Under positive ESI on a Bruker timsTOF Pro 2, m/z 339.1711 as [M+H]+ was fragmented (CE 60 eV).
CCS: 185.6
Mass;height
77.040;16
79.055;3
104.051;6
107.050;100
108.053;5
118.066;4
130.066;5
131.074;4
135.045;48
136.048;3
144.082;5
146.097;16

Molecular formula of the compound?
C20H22N2O3
Structurally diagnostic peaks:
77.040 = phenyl
Please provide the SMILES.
CN(Cc1ccc(C(=O)O)cc1)C1CCCN(c2ccccc2)C1=O
